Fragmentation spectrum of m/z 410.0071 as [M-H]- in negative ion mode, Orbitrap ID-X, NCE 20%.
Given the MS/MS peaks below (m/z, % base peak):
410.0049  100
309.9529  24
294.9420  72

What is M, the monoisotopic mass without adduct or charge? 411.0140. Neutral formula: C17H18BrNO4S. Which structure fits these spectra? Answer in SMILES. CC(C)C(NS(=O)(=O)c1ccc(-c2ccc(Br)cc2)cc1)C(=O)O.
